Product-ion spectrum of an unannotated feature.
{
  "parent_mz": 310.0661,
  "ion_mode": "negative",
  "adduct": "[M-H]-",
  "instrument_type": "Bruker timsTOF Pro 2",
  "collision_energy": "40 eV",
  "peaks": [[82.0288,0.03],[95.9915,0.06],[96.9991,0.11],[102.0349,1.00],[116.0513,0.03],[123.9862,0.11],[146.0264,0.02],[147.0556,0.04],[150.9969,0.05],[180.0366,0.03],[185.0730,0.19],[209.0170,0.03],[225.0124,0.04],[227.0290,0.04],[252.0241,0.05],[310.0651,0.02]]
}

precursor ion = C16H12N3O2S-
fragments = 150.9969 C6H3N2OS-; 123.9862 C5H2NOS-; 102.0349 C7H4N-; 96.9991 C4H3NS-; 95.9915 C4H2NS-
formula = C16H13N3O2S
smiles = N#Cc1cccc(C(=O)Nc2sccc2C(=O)NC2CC2)c1
